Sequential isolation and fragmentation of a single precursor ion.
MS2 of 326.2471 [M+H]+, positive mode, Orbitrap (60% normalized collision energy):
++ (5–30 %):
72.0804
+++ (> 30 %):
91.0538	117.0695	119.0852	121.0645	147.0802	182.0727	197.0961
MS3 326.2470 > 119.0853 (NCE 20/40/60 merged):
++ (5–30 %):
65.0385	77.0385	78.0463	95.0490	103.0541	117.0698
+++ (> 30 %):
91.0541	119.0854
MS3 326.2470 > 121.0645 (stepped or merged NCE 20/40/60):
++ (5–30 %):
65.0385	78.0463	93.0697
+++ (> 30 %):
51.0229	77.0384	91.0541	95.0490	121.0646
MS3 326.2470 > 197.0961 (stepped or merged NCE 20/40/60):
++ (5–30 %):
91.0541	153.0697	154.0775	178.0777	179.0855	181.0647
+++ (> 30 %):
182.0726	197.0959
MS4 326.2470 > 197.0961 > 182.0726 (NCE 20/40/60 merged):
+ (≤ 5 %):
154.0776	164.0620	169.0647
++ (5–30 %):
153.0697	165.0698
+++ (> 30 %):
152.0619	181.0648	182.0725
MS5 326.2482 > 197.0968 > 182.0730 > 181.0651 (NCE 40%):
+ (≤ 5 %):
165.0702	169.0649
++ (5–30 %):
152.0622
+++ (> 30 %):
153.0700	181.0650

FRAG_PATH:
C22H32NO+ -(C13H21NO)-> C9H11+
C22H32NO+ -(C14H23N)-> C8H9O+
C22H32NO+ -(C8H19N)-> C14H13O+ -(CH3)-> C13H10O+ -(H)-> C13H9O+
Q: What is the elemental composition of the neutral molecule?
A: C22H31NO
Q: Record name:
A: tolterodine
Q: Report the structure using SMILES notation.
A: Cc1ccc(O)c(C(CCN(C(C)C)C(C)C)c2ccccc2)c1
